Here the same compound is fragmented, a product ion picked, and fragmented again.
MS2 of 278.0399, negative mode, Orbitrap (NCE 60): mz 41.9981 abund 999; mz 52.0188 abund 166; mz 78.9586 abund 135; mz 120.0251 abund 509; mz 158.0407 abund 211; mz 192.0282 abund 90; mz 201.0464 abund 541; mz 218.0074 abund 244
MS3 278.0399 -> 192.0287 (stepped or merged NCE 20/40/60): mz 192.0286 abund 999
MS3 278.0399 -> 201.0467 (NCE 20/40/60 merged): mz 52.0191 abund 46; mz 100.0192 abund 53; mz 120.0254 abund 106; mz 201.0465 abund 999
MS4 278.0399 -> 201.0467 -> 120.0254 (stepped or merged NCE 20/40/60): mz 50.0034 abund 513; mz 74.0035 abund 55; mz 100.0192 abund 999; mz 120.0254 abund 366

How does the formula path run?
C12H9FN3O2S- -(C2H2N2O2)-> C10H7FNS-
- Which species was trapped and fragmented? [M-H]-
- Provide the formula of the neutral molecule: C12H10FN3O2S
- What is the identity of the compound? TPCA-1
- Structure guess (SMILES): c1cc(F)ccc1-c1cc(C(N)=O)c(NC(N)=O)s1
